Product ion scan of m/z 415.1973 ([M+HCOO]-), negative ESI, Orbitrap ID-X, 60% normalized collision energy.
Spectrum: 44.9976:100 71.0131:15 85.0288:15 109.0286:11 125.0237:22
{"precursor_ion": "C20H31O9-", "fragments": "44.9976 CHO2-", "formula": "C19H30O7", "rdbe": "5", "smiles": "O1CC(C2OC(O)C(O)C3OC4(CCCCC4)OC23)OC12CCCCC2"}
